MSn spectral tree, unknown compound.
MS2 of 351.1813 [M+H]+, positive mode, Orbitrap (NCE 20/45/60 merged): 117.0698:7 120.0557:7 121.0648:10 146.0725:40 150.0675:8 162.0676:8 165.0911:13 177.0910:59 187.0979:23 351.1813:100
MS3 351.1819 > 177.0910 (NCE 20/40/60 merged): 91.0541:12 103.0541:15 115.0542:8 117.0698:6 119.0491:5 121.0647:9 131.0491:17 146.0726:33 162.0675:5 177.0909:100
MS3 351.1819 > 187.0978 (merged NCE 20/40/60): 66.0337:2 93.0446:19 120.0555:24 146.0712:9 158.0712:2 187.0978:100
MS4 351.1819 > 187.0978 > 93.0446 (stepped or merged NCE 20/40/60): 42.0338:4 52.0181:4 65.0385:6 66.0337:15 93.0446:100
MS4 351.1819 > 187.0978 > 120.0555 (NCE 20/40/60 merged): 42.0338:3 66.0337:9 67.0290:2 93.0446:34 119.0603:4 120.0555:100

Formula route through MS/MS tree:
C20H23N4O2+ -(C9H10N4)-> C11H13O2+
C20H23N4O2+ -(C10H12O2)-> C10H11N4+ -(C4H5N)-> C6H6N3+
- Give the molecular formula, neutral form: C20H22N4O2
- Give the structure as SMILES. COc1cc2c(cc1OC)CN(c1nccn3nc(C4CC4)cc13)CC2
- Which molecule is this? 2-{2-cyclopropylpyrazolo[1,5-a]pyrazin-4-yl}-6,7-dimethoxy-1,2,3,4-tetrahydroisoquinoline
